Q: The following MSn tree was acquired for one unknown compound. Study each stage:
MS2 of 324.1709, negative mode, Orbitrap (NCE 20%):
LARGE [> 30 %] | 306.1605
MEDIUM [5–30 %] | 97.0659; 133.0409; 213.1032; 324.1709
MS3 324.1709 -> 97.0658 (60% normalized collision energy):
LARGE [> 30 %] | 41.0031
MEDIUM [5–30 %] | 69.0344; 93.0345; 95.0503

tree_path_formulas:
C19H22N3O2- -(C13H13N3O)-> C6H9O-
- Which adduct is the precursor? [M-H]-
- What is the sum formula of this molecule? C19H23N3O2
- Enter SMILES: Nc1ccccc1NC(=O)CCCCCC(=O)Nc1ccccc1
